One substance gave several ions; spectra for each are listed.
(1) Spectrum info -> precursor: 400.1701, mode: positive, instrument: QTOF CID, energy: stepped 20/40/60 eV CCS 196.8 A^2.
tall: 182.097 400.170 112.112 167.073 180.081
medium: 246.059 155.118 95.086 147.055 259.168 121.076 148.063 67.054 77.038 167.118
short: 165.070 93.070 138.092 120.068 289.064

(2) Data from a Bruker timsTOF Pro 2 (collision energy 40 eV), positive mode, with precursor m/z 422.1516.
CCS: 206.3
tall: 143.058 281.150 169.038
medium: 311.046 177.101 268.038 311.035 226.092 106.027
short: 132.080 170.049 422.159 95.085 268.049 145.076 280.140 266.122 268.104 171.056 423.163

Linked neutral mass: 399.1628 from 400.1701 as [M+H]+; 399.1624 from 422.1516 as [M+Na]+
Q: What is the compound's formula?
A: C21H25N3O3S
Q: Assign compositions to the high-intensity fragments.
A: from the [M+H]+ precursor, 246.059 C13H12NO2S+; 155.118 C8H15N2O+; 147.055 C8H7N2O+; 112.112 C7H14N+; 95.086 C7H11+
Q: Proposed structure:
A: O=C(NCc1ccccc1NS(=O)(=O)c1ccccc1)N1CC(CC2CC2)C1
Q: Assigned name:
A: N-[(2-benzenesulfonamidophenyl)methyl]-3-(cyclopropylmethyl)azetidine-1-carboxamide
